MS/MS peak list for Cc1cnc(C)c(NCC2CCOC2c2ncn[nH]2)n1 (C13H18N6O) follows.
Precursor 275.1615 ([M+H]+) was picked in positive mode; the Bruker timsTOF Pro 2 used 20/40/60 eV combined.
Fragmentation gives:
strong (>30%): 275.1620 [C13H19N6O+] 136.0877 [C7H10N3+] 152.0827 [C7H10N3O+]
medium (5-30%): 107.0612 [C6H7N2+] 140.0827 [C6H10N3O+] 122.0721 [C6H8N3+] 80.0506 [C5H6N+] 124.0877 [C6H10N3+] 134.0723 [C7H8N3+]
weak (<5%): 83.0499 [C5H7O+]
CCS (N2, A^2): 160.4
